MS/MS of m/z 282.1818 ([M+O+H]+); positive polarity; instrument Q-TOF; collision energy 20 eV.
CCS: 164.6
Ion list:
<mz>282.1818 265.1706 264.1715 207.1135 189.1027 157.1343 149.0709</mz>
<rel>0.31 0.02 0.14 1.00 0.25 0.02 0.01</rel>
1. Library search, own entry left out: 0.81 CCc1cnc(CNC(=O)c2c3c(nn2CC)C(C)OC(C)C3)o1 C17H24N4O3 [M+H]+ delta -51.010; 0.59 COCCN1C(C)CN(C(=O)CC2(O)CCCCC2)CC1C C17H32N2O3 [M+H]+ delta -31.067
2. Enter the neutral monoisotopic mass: 265.1790
3. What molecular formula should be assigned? C14H23N3O2
4. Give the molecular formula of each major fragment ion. 264.1715 C14H22N3O2+, 207.1135 C11H15N2O2+, 189.1027 C11H13N2O+
5. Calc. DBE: 5
6. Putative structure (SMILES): Cc1cc[nH]c1C(=O)N1CCCN(C(C)CO)CC1
